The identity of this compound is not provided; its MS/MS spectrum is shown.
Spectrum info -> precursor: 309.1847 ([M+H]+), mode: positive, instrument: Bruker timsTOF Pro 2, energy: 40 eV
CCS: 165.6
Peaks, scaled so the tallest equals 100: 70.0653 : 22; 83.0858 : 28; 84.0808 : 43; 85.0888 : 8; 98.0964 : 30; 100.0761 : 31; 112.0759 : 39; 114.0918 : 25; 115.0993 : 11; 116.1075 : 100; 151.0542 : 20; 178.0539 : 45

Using [M+H]+, the arithmetic 309.1847 - 1.0073 gives 308.1774 Da for M.
Got 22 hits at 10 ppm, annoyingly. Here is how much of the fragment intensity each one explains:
C11H22F2N6O2 +0.6 ppm, 100%
C13H28N2O4S +1.4 ppm, 100%
C13H26ClFN4O -1.6 ppm, 95%
C14H21FN6O +4.3 ppm, 95%
C13H25FN2O5 +8.7 ppm, 84%
Product-ion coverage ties C13H28N2O4S with C11H22F2N6O2; formula assigned as C13H28N2O4S (+1.4 ppm, RDBE 1).
Interpretation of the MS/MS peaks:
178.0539 C6H12NO3S+, loss of C7H17NO
116.1075 C6H14NO+, loss of C7H15NO3S
112.0759 C6H10NO+, loss of C7H19NO3S
100.0761 C5H10NO+, loss of C8H19NO3S
98.0964 C6H12N+, loss of C7H17NO4S
84.0808 C5H10N+, loss of C8H19NO4S
83.0858 C6H11+, loss of C7H18N2O4S
Solution: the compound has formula C13H28N2O4S and SMILES CC(C)(C)C(CO)N(C)S(=O)(=O)N1CC(C)OCC1C.
Without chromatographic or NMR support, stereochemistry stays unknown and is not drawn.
